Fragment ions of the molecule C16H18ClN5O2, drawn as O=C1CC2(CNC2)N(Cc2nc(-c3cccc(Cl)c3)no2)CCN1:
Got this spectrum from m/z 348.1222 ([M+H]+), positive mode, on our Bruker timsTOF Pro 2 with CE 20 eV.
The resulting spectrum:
strong (>30%): 168.114 196.106 277.085
medium (5-30%): 85.075 97.076 126.102 139.086 151.086 196.111 253.087 320.129 348.121
weak (<5%): 140.083
